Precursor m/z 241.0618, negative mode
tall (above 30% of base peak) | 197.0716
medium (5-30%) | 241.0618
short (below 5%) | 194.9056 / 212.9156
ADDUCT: [M-H]-
FORMULA: C13H10N2O3
PRECURSOR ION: C13H9N2O3-
FRAGMENTS: 197.0716 C12H9N2O-
SMILES: n1(C)cc(C(=O)O)c(-c2coc3ccccc23)n1
INSTRUMENT: Orbitrap ID-X
COLLISION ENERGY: NCE 15%
